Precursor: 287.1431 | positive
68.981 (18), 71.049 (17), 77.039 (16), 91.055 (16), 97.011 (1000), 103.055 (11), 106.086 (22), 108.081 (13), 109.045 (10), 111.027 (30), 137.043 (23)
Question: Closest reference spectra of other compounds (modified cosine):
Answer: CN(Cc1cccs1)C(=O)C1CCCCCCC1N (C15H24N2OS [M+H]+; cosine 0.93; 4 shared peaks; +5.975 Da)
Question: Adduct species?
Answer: [M+H]+
Question: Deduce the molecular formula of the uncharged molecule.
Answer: C13H22N2O3S
Question: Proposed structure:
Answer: CC(CNC(=O)NC(C)(CO)CO)Cc1cccs1
Question: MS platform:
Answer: Bruker timsTOF Pro 2
Question: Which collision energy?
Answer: 60 eV
Question: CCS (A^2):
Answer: 163.9
